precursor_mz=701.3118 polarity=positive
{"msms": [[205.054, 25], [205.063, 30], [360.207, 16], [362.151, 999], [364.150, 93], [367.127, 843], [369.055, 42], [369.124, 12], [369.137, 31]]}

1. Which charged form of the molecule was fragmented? [2M+Na]+
2. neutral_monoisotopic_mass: 339.1617
3. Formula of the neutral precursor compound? C16H25N3O3S
4. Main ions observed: 362.151 C16H25N3NaO3S+
5. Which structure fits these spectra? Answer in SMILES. Cc1cc(C(=O)N(C2CCCCC2)C2CCS(=O)(=O)C2)n(C)n1
6. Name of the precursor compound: N-cyclohexyl-N-(1,1-dioxo-1lambda6-thiolan-3-yl)-1,3-dimethyl-1H-pyrazole-5-carboxamide
7. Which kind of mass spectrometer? Bruker timsTOF Pro 2
8. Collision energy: 40 eV
9. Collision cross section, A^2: 257.1
